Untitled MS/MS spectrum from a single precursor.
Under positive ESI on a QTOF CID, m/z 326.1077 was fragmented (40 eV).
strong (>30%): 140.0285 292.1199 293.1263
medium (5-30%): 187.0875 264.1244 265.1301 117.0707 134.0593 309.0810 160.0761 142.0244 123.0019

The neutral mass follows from [M+H]+ as 326.1077 - 1.0073 = 325.1004 Da.
Filtering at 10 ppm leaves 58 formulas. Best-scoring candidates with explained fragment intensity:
C13H16FN5O2S -1.4 ppm, 98%
C16H15N5OS +2.1 ppm, 98%
C8H16F5N5OS +2.6 ppm, 98%
C14H20N3O2PS -3.0 ppm, 96%
Tie-break: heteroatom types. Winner C16H15N5OS (+2.1 ppm, RDBE 12); runner-up C13H16FN5O2S needs more element kinds.
Sub-formulas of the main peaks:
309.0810 C16H13N4OS+, loss of ammonia (H3N)
187.0875 C11H11N2O+, loss of C5H5N3S
140.0285 C5H6N3S+, loss of C11H10N2O
123.0019 C5H3N2S+, loss of C11H13N3O
Interpreted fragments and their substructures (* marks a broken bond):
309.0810 *c1ccnc(CSc2nc(=O)c(C)c(-c3ccccc3)[nH]2)n1
187.0875 *c1nc(=O)c(C)c(-c2ccccc2)[nH]1
140.0285 *SCc1nccc(N)n1
123.0019 *SCc1nccc(*)n1
Record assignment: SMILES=Cc1c(-c2ccccc2)[nH]c(SCc2nccc(N)n2)nc1=O; formula=C16H15N5OS
